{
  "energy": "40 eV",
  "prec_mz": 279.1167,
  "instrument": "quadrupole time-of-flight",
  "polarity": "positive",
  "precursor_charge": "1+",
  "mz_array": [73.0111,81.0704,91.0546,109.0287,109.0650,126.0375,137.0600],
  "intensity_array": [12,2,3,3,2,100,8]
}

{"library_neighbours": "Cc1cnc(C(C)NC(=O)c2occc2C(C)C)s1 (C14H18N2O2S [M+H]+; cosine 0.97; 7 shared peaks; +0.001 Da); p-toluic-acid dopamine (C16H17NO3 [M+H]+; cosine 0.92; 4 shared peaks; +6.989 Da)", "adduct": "[M+H]+", "neutral_mass": "278.1089", "candidate_formulas": "C14H18N2O2S (+1.9 ppm), C6H14F4N6O2 (-7.2 ppm), C14H15FN2O3 (+9.9 ppm); 28 CHNOPSFCl formulas within 10 ppm", "formula": "C14H18N2O2S", "fragments": "137.0600 C8H9O2+, 126.0375 C6H8NS+", "smiles": "Cc1csc(C(C)NC(=O)c2occc2C(C)C)n1"}
